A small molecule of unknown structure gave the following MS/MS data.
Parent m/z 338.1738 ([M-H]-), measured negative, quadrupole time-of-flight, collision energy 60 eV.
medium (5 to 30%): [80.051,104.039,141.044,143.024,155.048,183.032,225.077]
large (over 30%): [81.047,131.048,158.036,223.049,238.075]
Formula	C17H21N7O
Name	1-tert-butyl-5-methyl-N-[3-(1-methyl-1H-1,2,3,4-tetrazol-5-yl)phenyl]-1H-pyrazole-3-carboxamide
Smiles	Cc1cc(C(=O)Nc2cccc(-c3nnnn3C)c2)nn1C(C)(C)C
